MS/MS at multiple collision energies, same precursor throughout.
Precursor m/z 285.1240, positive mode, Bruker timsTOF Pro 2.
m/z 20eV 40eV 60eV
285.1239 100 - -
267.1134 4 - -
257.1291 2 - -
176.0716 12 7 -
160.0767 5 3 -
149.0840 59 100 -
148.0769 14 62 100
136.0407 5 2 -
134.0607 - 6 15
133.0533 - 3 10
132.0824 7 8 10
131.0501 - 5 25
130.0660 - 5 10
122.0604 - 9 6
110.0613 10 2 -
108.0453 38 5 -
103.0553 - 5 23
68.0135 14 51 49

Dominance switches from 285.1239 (C16H17N2O3+) to 148.0769 (C9H10NO+) across the collision energy range.
Adduct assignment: [M+H-NH3]+
Formula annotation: C16H19N3O3
Give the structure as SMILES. CC(C)(N)c1cc(C(=O)N2CCCc3cccc(O)c32)on1
